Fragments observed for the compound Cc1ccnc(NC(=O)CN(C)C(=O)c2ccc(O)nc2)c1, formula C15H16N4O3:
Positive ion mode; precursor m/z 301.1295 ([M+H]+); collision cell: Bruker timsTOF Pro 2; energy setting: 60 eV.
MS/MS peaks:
MAJOR, >30%: 94.0287,109.0765,122.0240
MODERATE, 5-30%: 92.0504,94.0371,121.0751,150.0754
Ion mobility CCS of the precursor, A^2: 258.6
